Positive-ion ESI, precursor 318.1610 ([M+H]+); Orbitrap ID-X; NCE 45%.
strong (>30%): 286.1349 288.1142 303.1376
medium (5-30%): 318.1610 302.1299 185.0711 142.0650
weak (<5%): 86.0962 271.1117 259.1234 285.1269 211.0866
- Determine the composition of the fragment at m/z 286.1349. C19H16N3+
- Formula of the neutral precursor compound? C20H19N3O
- Substructure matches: methoxy, benzene ring
- Structure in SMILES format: COc1cc(=C2C=c3ccccc3=N2)[nH]c1=Cc1[nH]c(C)cc1C
- What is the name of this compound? Obatoclax
